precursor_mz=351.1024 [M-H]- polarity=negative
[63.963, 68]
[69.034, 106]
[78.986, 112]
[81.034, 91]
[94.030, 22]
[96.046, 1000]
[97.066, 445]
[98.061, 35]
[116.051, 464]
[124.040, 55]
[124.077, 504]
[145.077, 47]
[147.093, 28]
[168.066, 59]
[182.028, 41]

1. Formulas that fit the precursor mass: C16H20N2O5S (+1.1 ppm), C11H23F3N2O3S2 (-1.5 ppm), C14H22FO7P (+2.7 ppm), C15H25ClO5S (-4.1 ppm), C14H23ClFN2O3P (-6.3 ppm); 105 CHNOPSFCl formulas within 10 ppm
2. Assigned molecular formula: C16H20N2O5S
3. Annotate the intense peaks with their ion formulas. 124.077 C7H10NO-; 116.051 C8H6N-; 97.066 C6H9O-; 96.046 C5H6NO-; 81.034 C5H5O-; 78.986 CH3O2S-; 69.034 C4H5O-; 63.963 O2S-
4. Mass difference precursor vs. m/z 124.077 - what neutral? C9H9NO4S
5. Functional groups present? carboxylic acid, amide, aniline nitrogen, sulfonamide, benzene ring
6. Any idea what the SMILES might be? CS(=O)(=O)N1CCN(C(=O)C2CC(C(=O)O)C2)Cc2ccccc21
7. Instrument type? Bruker timsTOF Pro 2
8. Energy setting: 60 eV
9. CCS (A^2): 179.9
